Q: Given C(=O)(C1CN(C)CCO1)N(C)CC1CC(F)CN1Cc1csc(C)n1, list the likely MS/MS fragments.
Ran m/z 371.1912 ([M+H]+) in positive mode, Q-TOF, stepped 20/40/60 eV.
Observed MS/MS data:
70.995=14%
100.076=14%
112.022=74%
114.018=4%
191.064=7%
193.080=6%
213.086=50%
371.192=100%
